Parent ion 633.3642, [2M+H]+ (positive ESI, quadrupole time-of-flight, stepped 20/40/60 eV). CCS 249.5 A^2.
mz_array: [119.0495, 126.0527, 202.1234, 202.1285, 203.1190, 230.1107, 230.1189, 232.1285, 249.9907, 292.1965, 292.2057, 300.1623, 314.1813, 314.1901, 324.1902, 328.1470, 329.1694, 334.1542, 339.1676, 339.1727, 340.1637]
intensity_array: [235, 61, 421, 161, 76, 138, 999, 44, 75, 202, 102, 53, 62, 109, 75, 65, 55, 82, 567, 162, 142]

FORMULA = C18H24N2O3
FRAGMENTS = 300.1623 C18H22NO3+; 230.1189 C14H16NO2+; 203.1190 C12H15N2O+; 202.1234 C13H16NO+; 119.0495 C8H7O+
RDBE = 8
SMILES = Cc1cccc(C(=O)N2CCCCC2C(=O)N2CCOCC2)c1
